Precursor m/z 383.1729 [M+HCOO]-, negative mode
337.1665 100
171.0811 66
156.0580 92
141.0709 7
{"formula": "C19H22N4O2", "groups": "amide, methoxy, benzene ring", "smiles": "COc1ccc2cccc(CC(=O)NC(C)CCn3cncn3)c2c1", "instrument": "Bruker timsTOF Pro 2", "collision_energy": "stepped 20/40/60 eV", "ccs": "190.4"}
